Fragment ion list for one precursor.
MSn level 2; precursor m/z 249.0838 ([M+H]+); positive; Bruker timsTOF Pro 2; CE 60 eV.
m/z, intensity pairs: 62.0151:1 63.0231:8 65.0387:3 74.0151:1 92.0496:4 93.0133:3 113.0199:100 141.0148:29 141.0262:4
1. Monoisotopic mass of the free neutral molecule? 248.0761
2. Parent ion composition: C13H11F2N2O+
3. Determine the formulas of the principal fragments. 141.0148 C7H3F2O+; 113.0199 C6H3F2+; 92.0496 C6H6N+; 63.0231 C5H3+
4. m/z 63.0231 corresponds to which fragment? C5H3+
5. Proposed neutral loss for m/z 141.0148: C6H8N2
6. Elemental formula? C13H10F2N2O
7. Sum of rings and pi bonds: 9
8. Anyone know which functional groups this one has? amide, benzene ring, pyridine, aryl fluoride
9. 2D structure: O=C(NCc1ccccn1)c1ccc(F)cc1F
10. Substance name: 2,4-difluoro-N-[(pyridin-2-yl)methyl]benzamide
